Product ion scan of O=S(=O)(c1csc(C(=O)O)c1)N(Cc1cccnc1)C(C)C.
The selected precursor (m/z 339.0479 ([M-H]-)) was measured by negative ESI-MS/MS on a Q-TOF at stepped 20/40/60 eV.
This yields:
- 82.9949 : 523 (C4H3S-)
- 146.9551 : 207
- 295.0595 : 1000 (C13H15N2O2S2-)
Ion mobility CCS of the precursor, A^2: 255.5
